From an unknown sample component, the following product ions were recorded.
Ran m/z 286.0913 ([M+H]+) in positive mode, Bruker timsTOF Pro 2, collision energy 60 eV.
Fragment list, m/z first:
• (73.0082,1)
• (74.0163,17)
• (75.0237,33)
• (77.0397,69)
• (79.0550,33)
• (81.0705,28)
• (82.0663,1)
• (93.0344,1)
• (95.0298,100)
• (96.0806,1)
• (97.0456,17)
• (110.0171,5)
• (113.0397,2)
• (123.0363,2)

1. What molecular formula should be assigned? C13H16FNO3S
2. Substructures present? methoxy; sulfonamide; benzene ring; pyrrolidine; aryl fluoride
3. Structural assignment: COc1c(F)cccc1S(=O)(=O)N1C2CCC1CC2
